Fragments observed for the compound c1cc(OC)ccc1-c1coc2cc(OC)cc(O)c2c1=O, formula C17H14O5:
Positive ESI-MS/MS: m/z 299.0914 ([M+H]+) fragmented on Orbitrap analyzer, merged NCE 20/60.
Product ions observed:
small peaks [<5%]: 137.0597; 138.0311; 158.0362; 163.0390; 166.0261; 167.0340; 184.0367; 211.0757; 243.1019; 267.0655; 283.0607; 284.0685
mid-size peaks [5-30%]: 227.0705; 255.0654; 256.0733
big peaks [>30%]: 299.0915
